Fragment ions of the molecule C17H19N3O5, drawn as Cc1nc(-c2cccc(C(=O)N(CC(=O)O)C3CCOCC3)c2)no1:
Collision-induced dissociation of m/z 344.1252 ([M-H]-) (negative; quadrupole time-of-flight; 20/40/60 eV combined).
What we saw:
MZ 83.026 INT 276
MZ 147.056 INT 108
MZ 172.052 INT 150
MZ 231.114 INT 299
MZ 256.110 INT 1000
MZ 258.125 INT 685
MZ 300.136 INT 320
MZ 344.126 INT 694
Collision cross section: 191.1
